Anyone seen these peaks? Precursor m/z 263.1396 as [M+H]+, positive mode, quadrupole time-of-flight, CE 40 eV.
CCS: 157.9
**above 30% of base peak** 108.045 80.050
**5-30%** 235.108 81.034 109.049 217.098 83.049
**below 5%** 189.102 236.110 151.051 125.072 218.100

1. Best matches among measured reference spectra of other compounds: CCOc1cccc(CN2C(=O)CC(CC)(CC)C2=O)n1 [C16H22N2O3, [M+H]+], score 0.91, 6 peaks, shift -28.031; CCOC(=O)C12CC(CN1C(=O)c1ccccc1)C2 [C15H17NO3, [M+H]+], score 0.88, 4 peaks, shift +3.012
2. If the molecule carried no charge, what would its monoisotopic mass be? 262.1317
3. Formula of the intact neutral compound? C14H18N2O3
4. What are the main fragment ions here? 235.108 C12H15N2O3+; 217.098 C12H13N2O2+; 108.045 C6H6NO+; 81.034 C5H5O+; 80.050 C5H6N+
5. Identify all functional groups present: imide; pyridine
6. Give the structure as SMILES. CCOc1cccc(CN2C(=O)C(C)C(C)C2=O)n1
